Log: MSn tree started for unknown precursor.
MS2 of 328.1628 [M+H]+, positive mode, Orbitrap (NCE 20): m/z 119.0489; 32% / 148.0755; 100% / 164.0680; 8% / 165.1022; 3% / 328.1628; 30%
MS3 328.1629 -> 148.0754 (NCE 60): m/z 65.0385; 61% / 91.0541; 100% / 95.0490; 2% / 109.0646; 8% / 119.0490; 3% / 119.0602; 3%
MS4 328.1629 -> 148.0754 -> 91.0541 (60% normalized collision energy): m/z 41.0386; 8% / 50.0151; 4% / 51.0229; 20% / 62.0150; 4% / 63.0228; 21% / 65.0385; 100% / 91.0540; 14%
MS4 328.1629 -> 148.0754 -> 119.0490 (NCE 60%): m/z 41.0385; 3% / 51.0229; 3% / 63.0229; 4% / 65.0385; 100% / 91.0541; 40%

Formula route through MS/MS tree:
C16H21F3N3O+ -(C7H11F3N2)-> C9H10NO+ -(C2H3NO)-> C7H7+
C16H21F3N3O+ -(C7H11F3N2)-> C9H10NO+ -(CH3N)-> C8H7O+
- Which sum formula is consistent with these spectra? C16H20F3N3O
- Please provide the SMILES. NCCc1ccc(C(=O)NCC23CNCC2(C(F)(F)F)C3)cc1
- Compound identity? rac-4-(2-aminoethyl)-N-{[(1R,5S)-5-(trifluoromethyl)-3-azabicyclo[3.1.0]hexan-1-yl]methyl}benzamide
